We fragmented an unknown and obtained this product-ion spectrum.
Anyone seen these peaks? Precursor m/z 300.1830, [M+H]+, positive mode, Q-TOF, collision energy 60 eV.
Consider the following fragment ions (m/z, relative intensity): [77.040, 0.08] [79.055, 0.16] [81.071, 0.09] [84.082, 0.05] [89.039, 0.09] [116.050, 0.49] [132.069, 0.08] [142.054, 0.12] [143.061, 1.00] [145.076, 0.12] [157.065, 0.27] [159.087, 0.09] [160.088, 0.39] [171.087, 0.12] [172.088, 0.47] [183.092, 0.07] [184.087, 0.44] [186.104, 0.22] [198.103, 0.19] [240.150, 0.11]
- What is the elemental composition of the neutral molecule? C16H21N5O
- Report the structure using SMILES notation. Cc1cccc2c(N3CCCCC3CNC(N)=O)ncnc12
